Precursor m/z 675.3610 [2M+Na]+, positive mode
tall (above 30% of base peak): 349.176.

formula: C17H22N6O
instrument: Bruker timsTOF Pro 2
collision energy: 60 eV
ccs: 252.0
